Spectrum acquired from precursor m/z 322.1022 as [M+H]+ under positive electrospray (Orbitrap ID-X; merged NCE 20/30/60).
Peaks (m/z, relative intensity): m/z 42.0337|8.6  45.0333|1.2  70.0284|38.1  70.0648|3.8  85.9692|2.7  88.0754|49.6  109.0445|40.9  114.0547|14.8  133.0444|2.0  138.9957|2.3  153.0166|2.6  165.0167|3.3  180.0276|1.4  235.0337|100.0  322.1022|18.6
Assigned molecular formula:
C15H16FN3O2S
Annotation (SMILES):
N(C(=O)N1CCOCC1)c1ncc(Cc2cccc(F)c2)s1
